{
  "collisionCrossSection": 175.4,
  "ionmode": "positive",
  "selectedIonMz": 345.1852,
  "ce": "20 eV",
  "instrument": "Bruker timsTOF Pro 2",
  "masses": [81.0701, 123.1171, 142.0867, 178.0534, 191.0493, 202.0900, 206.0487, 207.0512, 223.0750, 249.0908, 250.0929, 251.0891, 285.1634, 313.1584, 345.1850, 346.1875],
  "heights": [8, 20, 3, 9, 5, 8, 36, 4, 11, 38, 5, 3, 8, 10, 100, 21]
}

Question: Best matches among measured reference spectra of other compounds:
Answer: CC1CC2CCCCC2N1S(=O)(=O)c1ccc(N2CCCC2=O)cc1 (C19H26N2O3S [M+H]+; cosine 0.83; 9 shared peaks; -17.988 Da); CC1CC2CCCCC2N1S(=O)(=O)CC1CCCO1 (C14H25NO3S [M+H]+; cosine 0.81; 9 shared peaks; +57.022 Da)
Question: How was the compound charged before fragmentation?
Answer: [M+H]+
Question: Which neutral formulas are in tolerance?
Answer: C16H26ClFN4O (0.0 ppm), C16H28N2O4S (+2.7 ppm), C9H23ClF2N10 (+4.5 ppm), C19H24F4O (+4.6 ppm); 52 CHNOPSFCl formulas within 10 ppm
Question: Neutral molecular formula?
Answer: C16H28N2O4S
Question: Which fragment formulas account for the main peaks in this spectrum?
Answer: 313.1584 C15H25N2O3S+, 285.1634 C14H25N2O2S+, 249.0908 C9H17N2O4S+, 223.0750 C7H15N2O4S+, 206.0487 C7H12NO4S+, 202.0900 C9H16NO2S+, 178.0534 C6H12NO3S+, 123.1171 C9H15+
Question: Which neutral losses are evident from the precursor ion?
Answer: CH4O (methanol) to 313.1584
Question: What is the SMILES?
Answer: COC(=O)C1CCN(S(=O)(=O)N2C(C)CC3CCCCC32)CC1
